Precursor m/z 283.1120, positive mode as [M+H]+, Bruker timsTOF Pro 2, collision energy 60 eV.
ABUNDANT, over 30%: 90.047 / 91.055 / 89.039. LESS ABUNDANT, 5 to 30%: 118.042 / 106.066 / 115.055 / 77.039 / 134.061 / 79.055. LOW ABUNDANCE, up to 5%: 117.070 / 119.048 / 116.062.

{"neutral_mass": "282.1038", "diagnostic_ions": "91.055 = benzyl/tropylium; 77.039 = phenyl", "formula": "C13H18N2O3S", "smiles": "C=CCC(C)NC(=O)c1cccc(CS(N)(=O)=O)c1"}
